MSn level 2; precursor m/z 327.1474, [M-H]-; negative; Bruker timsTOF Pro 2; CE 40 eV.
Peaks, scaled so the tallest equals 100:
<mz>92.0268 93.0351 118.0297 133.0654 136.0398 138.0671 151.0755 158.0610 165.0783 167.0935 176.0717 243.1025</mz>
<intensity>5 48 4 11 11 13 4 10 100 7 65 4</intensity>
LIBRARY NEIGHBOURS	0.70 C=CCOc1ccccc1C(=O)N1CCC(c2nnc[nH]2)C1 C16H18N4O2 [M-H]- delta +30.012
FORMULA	C17H20N4O3
PRECURSOR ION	C17H19N4O3-
FRAGMENTS	176.0717 C10H10NO2-; 165.0783 C7H9N4O-; 93.0351 C6H5O-
SMILES	C1COCC1c1nnc(CNC(=O)c2ccccc2OCC=C)[nH]1
